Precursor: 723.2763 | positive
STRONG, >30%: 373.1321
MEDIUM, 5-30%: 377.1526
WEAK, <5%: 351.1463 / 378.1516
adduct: [2M+Na]+
formula: C21H19FN2O2
instrument: Bruker timsTOF Pro 2
collision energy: 40 eV
ccs: 256.9
